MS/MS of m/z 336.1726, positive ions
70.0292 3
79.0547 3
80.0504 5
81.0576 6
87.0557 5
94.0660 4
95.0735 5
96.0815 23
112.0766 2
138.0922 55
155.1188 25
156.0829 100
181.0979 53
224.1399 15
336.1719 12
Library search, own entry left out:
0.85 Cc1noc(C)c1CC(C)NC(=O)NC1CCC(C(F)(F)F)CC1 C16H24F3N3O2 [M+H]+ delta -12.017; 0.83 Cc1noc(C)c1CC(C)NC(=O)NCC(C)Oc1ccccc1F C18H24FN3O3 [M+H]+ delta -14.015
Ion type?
[M+H]+
Formula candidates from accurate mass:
C17H22FN3O3 (+2.4 ppm), C15H24F3N3S (+3.0 ppm), C20H21N3O2 (+5.8 ppm); 37 CHNOPSFCl formulas within 10 ppm
Anyone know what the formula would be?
C17H22FN3O3
Give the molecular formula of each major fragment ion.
224.1399 C11H18N3O2+, 156.0829 C8H11FNO+, 155.1188 C8H15N2O+, 96.0815 C6H10N+, 95.0735 C6H9N+, 87.0557 C3H7N2O+, 81.0576 C5H7N+, 79.0547 C6H7+
Give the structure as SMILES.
Cc1noc(C)c1CC(C)NC(=O)NCCOc1cccc(F)c1
Instrument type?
Bruker timsTOF Pro 2
Energy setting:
20/40/60 eV combined
CCS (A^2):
168.9
